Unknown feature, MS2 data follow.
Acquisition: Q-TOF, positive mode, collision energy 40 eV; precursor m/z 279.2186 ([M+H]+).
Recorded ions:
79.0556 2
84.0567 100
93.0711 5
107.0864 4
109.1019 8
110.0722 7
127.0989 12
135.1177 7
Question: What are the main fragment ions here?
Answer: 135.1177 C10H15+, 127.0989 C5H11N4+, 110.0722 C5H8N3+, 109.1019 C8H13+, 107.0864 C8H11+, 93.0711 C7H9+, 84.0567 C3H6N3+
Question: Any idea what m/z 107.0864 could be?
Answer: C8H11+
Question: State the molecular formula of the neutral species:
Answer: C15H26N4O
Question: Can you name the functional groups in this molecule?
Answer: amide
Question: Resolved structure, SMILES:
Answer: CC(NC(=O)CC(C)C1CCCCC1)c1nncn1C
